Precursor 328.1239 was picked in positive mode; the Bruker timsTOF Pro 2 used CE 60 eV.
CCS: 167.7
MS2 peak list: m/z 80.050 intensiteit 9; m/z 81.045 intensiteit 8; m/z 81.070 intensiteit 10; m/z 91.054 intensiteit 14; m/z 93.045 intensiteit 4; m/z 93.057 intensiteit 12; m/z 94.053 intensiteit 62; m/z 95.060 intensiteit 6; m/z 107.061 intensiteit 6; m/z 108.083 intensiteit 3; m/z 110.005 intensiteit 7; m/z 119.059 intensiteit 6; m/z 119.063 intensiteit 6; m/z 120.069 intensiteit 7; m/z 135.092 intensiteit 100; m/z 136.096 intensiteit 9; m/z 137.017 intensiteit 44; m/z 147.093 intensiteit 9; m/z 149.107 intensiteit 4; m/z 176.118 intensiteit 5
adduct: [M+H]+
formula: C16H17N5OS
smiles: c1cscc1-c1noc(CN2CCc3c(ncn3C3CC3)C2)n1
name: 5-({1-cyclopropyl-1H,4H,5H,6H,7H-imidazo[4,5-c]pyridin-5-yl}methyl)-3-(thiophen-3-yl)-1,2,4-oxadiazole
